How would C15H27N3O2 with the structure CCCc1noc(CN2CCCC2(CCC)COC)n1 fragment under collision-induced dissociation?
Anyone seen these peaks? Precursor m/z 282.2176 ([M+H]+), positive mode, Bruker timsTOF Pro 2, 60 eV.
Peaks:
67.0545,49 C5H7+
79.0542,60 C6H7+
80.0492,37
81.0702,53 C6H9+
82.0651,53 C5H8N+
85.0658,38 C5H9O+
94.0650,59 C6H8N+
95.0728,35 C6H9N+
96.0807,100 C6H10N+
97.0886,45 C6H11N+
108.0813,77 C7H10N+
109.0894,76 C7H11N+
123.1042,37 C8H13N+
128.1075,37 C7H14NO+
138.1285,82 C9H16N+
140.1447,36 C9H18N+
Ion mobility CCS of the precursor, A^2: 170.0
